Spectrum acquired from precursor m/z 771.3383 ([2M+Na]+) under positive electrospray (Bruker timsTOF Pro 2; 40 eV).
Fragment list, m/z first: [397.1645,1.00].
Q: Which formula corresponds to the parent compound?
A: C22H22N4O2
Q: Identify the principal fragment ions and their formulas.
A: 397.1645 C22H22N4NaO2+
